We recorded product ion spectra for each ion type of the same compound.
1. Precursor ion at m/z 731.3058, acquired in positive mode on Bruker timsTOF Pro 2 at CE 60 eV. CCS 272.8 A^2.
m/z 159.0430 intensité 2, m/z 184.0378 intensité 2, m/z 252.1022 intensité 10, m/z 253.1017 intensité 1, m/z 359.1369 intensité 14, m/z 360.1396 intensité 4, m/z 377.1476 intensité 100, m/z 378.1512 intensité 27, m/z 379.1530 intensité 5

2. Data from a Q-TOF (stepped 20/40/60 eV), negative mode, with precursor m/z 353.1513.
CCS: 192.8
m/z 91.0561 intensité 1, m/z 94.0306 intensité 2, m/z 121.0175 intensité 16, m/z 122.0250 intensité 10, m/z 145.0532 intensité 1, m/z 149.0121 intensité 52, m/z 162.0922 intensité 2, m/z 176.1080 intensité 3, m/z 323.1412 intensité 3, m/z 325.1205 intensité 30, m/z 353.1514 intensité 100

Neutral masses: 354.1583 from 731.3058 as [2M+Na]+, 354.1586 from 353.1513 as [M-H]-.
Anyone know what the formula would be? C20H22N2O4. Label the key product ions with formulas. from the [M-H]- precursor, 325.1205 C18H17N2O4-; 149.0121 C7H3NO3-; 122.0250 C6H4NO2-; 121.0175 C6H3NO2-. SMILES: c1(NC(=O)CN(CC)C(=O)c2cccc(C)c2)ccc2c(c1)OCCO2.
